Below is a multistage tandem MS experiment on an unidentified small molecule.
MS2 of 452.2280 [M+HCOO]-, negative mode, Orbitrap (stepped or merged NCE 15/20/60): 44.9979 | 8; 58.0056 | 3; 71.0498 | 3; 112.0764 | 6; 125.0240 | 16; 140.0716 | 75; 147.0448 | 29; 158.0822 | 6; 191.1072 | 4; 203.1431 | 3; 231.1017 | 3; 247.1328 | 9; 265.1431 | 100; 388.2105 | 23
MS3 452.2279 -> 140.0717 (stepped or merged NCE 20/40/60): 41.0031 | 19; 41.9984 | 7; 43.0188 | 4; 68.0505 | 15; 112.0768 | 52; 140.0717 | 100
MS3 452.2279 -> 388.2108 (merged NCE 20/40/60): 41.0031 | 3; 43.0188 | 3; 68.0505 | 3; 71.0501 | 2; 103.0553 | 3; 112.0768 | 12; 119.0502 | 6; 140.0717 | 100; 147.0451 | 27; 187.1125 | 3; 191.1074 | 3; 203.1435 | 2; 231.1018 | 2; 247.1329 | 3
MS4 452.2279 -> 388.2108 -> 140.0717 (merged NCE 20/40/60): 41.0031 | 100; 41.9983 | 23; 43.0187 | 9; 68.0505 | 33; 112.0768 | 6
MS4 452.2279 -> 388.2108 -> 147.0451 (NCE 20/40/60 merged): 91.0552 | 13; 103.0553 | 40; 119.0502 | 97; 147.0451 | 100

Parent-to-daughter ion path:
C23H34NO8- -(C16H24O6)-> C7H10NO2-
C23H34NO8- -(CH4O3)-> C22H30NO5- -(C15H20O3)-> C7H10NO2-
C23H34NO8- -(CH4O3)-> C22H30NO5- -(C13H23NO3)-> C9H7O2-
formula	C22H33NO6
smiles	CC(=O)NC(C(=O)OC1CCC(C)(C)C2CC=C3C(=O)OCC3(O)C12C)C(C)C
name	Berkedrimane B
